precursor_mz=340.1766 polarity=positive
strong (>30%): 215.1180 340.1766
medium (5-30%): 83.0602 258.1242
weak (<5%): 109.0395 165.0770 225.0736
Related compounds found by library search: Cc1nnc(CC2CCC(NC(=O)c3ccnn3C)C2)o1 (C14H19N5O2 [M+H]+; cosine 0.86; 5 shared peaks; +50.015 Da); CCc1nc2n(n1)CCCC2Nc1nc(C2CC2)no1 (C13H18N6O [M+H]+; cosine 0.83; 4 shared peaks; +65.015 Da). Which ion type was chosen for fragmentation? [M+H]+. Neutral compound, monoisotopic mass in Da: 339.1695. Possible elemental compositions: C10H22F5N5O2 (-0.1 ppm), C18H21N5O2 (-0.6 ppm), C15H25ClF3N3 (+1.2 ppm); 16 CHNOPSFCl formulas within 5 ppm. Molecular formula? C18H21N5O2. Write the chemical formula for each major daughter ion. 258.1242 C14H16N3O2+, 215.1180 C13H15N2O+, 83.0602 C4H7N2+. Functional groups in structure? amide, benzene ring, pyrazole. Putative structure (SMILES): CC(=NNC(=O)c1ccn(C)n1)c1ccc(NC(=O)C2CCC2)cc1. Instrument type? Orbitrap ID-X. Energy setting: NCE 20.
